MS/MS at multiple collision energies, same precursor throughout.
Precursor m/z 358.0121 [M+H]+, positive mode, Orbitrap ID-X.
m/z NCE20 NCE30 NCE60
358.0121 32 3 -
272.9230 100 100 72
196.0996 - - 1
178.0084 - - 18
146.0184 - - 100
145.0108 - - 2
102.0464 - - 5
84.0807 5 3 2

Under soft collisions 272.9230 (C9H6IS+) leads; under hard collisions 146.0184 (C9H6S+) leads.
Which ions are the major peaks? 272.9230 C9H6IS+; 146.0184 C9H6S+
Q: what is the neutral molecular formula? C14H16INS
Which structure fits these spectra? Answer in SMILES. Ic1ccc2scc(CN3CCCCC3)c2c1
